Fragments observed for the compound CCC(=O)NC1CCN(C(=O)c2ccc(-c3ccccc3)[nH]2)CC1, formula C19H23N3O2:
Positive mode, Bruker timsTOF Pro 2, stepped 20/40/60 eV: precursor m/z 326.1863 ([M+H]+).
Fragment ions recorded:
84.0812 (23), 115.0552 (51), 127.0877 (8), 140.1076 (2), 142.0659 (4), 154.1238 (2), 157.1344 (100), 170.0607 (66), 183.1135 (4), 326.1860 (2)
